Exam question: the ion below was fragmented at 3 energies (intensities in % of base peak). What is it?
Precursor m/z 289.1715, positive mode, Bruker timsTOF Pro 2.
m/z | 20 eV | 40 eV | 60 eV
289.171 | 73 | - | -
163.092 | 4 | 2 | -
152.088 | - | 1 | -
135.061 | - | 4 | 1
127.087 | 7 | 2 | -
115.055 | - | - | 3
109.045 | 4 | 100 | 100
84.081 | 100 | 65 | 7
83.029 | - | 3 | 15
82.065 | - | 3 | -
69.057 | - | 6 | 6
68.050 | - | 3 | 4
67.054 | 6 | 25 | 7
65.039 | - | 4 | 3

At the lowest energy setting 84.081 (C5H10N+) is the base peak; at the highest, 109.045 (C7H6F+) is.
- Which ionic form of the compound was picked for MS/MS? [M+H-H2O]+
- Product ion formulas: 109.045 C7H6F+, 84.081 C5H10N+, 67.054 C5H7+
- Anyone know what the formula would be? C17H23FN2O2
- SMILES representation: C(NC(=O)NCC1(c2ccc(F)cc2)CCC1)C(O)C1CC1
- Which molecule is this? 3-(2-cyclopropyl-2-hydroxyethyl)-1-{[1-(4-fluorophenyl)cyclobutyl]methyl}urea
